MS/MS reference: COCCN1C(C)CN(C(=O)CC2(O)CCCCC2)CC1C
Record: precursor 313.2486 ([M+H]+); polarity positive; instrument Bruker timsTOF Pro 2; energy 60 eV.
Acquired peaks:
Major [over 30%]	98.097 [C6H12N+], 95.086 [C7H11+], 84.081 [C5H10N+], 81.070 [C6H9+], 79.055 [C6H7+], 67.055 [C5H7+]
Moderate [5 to 30%]	123.082 [C8H11O+], 116.108 [C6H14NO+], 102.092 [C5H12NO+], 99.081 [C6H11O+], 93.070 [C7H9+], 77.039
